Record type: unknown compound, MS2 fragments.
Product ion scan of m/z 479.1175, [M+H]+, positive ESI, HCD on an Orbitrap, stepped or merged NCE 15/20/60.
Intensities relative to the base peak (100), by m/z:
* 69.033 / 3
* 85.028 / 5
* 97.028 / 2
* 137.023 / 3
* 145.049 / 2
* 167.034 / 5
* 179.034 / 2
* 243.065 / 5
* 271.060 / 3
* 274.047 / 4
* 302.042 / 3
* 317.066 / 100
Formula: C22H22O12
Np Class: Shikimates and Phenylpropanoids > Flavonoids
Groups: phenol; alcohol; methoxy; glycoside; benzene ring
Smiles: COc1cc(O)c2c(=O)c(OC3OC(CO)C(O)C(O)C3O)c(-c3ccc(O)c(O)c3)oc2c1
Name: Rhamnetin 3-O-
Reported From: Oxytropis strobilacea, Oxytropis racemosa
